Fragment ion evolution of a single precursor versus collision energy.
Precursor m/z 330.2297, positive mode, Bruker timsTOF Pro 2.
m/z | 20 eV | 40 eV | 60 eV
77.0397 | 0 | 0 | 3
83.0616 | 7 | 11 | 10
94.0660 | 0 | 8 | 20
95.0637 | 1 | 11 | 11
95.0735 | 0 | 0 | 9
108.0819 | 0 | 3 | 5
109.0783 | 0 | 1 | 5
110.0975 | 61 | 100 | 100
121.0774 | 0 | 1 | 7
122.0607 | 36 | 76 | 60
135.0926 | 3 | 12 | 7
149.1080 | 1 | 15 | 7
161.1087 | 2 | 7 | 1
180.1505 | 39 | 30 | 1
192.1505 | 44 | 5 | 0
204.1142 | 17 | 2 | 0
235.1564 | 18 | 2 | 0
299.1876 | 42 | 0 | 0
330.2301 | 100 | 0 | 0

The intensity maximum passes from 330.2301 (C18H28N5O+) at low energy to 110.0975 (C7H12N+) at high energy.
ADDUCT	[M+H]+
FRAGMENTS	299.1876 C17H23N4O+, 235.1564 C12H19N4O+, 204.1142 C11H14N3O+, 192.1505 C11H18N3+, 180.1505 C10H18N3+, 149.1080 C9H13N2+, 135.0926 C8H11N2+, 122.0607 C7H8NO+
FORMULA	C18H27N5O
NAME	1,5-dimethyl-N-{[(2R,3S)-1-methyl-2-(1-methyl-1H-imidazol-5-yl)piperidin-3-yl]methyl}-1H-pyrrole-2-carboxamide
SMILES	Cc1ccc(C(=O)NCC2CCCN(C)C2c2cncn2C)n1C
